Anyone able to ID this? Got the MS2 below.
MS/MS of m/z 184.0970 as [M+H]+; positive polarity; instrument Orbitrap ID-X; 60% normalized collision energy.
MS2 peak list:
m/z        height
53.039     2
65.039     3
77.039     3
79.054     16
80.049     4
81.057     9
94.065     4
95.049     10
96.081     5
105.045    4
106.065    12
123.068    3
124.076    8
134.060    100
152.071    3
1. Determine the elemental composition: C9H13NO3
2. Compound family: Pyridines and derivatives
3. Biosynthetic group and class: Alkaloids / Nicotinic acid alkaloids / Pyridine alkaloids
4. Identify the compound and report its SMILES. C(OC)c1c(CO)cnc(C)c1O
5. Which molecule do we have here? Ginkgotoxin
